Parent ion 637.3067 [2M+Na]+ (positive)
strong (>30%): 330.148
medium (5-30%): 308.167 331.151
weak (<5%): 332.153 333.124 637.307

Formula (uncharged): C17H22FNO3. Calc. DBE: 7. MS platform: Bruker timsTOF Pro 2. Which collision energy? 20 eV. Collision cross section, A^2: 246.9.
